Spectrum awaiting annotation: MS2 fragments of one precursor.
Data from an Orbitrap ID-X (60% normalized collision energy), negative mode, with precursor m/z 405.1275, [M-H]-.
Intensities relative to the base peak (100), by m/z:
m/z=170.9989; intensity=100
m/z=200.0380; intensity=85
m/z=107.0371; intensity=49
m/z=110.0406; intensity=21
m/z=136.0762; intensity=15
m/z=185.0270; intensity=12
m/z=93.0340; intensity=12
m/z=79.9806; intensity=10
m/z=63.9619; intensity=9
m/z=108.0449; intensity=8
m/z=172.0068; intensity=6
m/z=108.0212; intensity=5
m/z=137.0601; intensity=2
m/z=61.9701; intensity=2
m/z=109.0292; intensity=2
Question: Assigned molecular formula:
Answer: C20H23FN2O4S
Question: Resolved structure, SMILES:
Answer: C1CC(C(=O)Nc2ccc(F)cc2)CCN1S(=O)(=O)c1cccc(OCC)c1
